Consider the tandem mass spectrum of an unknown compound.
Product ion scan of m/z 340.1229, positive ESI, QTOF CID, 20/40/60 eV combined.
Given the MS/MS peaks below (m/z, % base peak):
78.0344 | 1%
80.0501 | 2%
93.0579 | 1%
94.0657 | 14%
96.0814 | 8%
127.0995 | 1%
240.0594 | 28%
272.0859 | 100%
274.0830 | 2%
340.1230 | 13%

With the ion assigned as [M+H]+, the free molecule has mass 340.1229 - 1.0073 = 339.1156.
Mass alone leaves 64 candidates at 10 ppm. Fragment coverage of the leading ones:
C17H17N5OS +0.7 ppm, 100%
C16H19ClFN3O2 +1.9 ppm, 99%
C9H21N7O3S2 +2.6 ppm, 100%
Peak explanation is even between C16H19ClFN3O2 and C17H17N5OS. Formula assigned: C16H19ClFN3O2 (+1.9 ppm, RDBE 8).
Interpretation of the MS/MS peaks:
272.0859 C13H16ClFNO2+, loss of C3H4N2
240.0594 C12H12ClFNO+, loss of C4H8N2O
96.0814 C6H10N+, loss of C10H10ClFN2O2
Taken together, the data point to COC1CC(c2ncc[nH]2)N(CCOc2ccc(F)cc2Cl)C1 (C16H19ClFN3O2).
